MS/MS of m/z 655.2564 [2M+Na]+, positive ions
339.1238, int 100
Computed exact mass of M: 316.1336
So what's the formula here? C16H17FN4O2
Identify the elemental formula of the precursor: C32H34F2N8NaO4+
Which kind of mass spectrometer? Bruker timsTOF Pro 2
CE: 40 eV
CCS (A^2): 253.4
